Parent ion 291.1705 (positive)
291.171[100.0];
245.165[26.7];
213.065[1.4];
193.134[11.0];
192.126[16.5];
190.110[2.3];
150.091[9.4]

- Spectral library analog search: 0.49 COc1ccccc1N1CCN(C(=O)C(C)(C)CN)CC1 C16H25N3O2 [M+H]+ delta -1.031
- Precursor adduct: [M+H]+
- Best-fit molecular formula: C16H22N2O3
- Write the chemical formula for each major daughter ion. 245.165 C15H21N2O+; 193.134 C11H17N2O+; 192.126 C11H16N2O+
- Proposed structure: c1(OC)ccccc1N1CCN(C(C(=O)O)C2CC2)CC1
- MS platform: Orbitrap ID-X
- Which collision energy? 20% (normalized)
